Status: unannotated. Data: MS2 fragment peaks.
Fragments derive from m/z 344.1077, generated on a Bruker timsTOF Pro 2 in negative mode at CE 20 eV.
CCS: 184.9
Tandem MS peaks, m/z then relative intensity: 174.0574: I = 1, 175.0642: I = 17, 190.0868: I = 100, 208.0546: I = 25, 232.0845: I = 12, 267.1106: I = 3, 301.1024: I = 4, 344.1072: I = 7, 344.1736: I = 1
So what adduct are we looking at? [M-H]-. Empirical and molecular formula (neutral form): C17H19N3O3S. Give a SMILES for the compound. CC(NC(=O)NC(C)c1cc2cccc(OC)c2o1)c1nccs1.
